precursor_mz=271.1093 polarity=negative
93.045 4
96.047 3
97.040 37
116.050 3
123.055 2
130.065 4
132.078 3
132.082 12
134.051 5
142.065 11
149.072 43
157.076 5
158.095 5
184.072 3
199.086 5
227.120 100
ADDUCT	[M-H]-
NEUTRAL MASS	272.1161
FORMULA	C15H16N2O3
PRECURSOR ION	C15H15N2O3-
FRAGMENTS	227.120 C14H15N2O-; 157.076 C10H9N2-; 149.072 C8H9N2O-; 132.082 C9H10N-; 97.040 C4H5N2O-
NAME	2-[(2-phenylpyrrolidin-1-yl)methyl]-1,3-oxazole-4-carboxylic acid
SMILES	O=C(O)c1coc(CN2CCCC2c2ccccc2)n1
INSTRUMENT	Bruker timsTOF Pro 2
COLLISION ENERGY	40 eV
CCS	175.1
